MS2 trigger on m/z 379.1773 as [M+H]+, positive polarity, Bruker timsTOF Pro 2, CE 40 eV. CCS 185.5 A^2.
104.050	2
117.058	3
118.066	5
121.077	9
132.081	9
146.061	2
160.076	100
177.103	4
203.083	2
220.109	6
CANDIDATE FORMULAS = C21H22N4O3 (+2.2 ppm), C18H26ClF3N2O (+3.8 ppm), C21H22F4N2 (-5.0 ppm), C15H27FN4O4S (-9.7 ppm), C20H27ClF4 (-9.8 ppm); 88 CHNOPSFCl formulas within 10 ppm
FORMULA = C21H22N4O3
FRAGMENTS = 160.076 C10H10NO+; 132.081 C9H10N+; 121.077 C7H9N2+
SMILES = CN1C(=O)CC(C(=O)NC2CC(=O)N(c3ccccc3)C2)C1c1cccnc1
